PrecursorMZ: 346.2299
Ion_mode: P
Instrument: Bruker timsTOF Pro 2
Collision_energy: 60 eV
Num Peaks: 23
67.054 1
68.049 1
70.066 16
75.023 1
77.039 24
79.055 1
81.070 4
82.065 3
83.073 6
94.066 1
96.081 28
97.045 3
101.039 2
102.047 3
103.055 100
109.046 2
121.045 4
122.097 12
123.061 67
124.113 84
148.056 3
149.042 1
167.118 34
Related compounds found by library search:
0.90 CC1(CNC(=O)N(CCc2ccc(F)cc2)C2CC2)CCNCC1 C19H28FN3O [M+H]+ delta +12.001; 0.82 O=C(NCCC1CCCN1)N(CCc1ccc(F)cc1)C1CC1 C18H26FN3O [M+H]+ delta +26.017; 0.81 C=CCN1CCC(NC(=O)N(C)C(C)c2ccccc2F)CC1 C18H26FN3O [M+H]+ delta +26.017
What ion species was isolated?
[M+H]+
Neutral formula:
C20H28FN3O
What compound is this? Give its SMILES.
O=C(NC1CCN2CCCC2C1)N(CCc1cccc(F)c1)C1CC1
